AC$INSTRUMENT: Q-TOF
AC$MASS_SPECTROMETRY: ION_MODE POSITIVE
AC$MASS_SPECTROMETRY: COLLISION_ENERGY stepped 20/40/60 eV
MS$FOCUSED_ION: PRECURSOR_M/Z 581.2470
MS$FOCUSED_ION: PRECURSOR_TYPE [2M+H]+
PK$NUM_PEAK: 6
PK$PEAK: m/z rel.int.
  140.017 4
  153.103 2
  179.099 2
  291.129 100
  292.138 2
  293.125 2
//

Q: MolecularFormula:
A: C14H18N4OS
Q: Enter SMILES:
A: Cc1nc(C)c(C(=O)NCC2CCc3nccn3C2)s1
